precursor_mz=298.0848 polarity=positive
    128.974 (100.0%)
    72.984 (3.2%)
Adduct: [M+H]+
Formula: C14H16ClNO4
Precursor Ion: C14H17ClNO4+
Smiles: COC(=O)C1(N(C(=O)c2ccc(Cl)o2)C2CC2)CCC1
Instrument: Bruker timsTOF Pro 2
Collision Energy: 40 eV
Ccs: 160.0
